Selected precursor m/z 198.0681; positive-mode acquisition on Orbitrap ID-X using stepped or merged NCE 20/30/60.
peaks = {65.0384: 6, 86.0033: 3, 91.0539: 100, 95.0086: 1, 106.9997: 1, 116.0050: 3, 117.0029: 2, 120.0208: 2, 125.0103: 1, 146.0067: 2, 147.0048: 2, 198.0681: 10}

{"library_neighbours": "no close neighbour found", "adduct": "[M+H]+", "neutral_mass": "197.0607", "formula": "C10H12ClNO", "diagnostic_ions": "91.0539 = benzyl/tropylium", "class": "Benzenoids / Benzene and substituted derivatives", "smiles": "O=C(CCCl)NCc1ccccc1", "name": "Beclamide"}
